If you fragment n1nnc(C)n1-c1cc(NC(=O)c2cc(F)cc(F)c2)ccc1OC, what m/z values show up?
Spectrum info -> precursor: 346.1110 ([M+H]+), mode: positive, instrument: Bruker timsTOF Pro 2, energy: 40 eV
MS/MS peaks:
strong (>30%): 141.016 [C7H3F2O+]
medium (5-30%): 285.072 164.059 162.068 161.072 148.064 146.072 146.049 131.061 113.021 [C6H3F2+]
weak (<5%): 300.095 244.045 190.073 [C8H8N5O+] 177.090 119.061 104.050
